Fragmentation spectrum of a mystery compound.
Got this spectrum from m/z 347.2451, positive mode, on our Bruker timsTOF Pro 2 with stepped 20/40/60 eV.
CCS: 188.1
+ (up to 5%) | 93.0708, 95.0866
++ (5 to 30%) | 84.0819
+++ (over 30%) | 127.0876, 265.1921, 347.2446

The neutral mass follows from [M+H]+ as 347.2451 - 1.0073 = 346.2378 Da.
Accurate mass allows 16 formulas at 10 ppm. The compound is C19H30N4O2 (+2.7 ppm, 7 rings plus double bonds).
Peak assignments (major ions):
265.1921 C15H25N2O2+, loss of C4H6N2
127.0876 C6H11N2O+, loss of C13H20N2O
95.0866 C7H11+, loss of C12H20N4O2
84.0819 C5H10N+, loss of C14H21N3O2
Parts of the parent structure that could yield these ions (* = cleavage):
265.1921 *CC1CCCN1C(=O)NC1CCCC12CCOCC2
127.0876 *CC1CCCN1C(=O)N*
84.0819 *CC1CCCN1*
Annotated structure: 2-[(2-methyl-1H-imidazol-1-yl)methyl]-N-{8-oxaspiro[4.5]decan-1-yl}pyrrolidine-1-carboxamide (C19H30N4O2), Cc1nccn1CC1CCCN1C(=O)NC1CCCC12CCOCC2
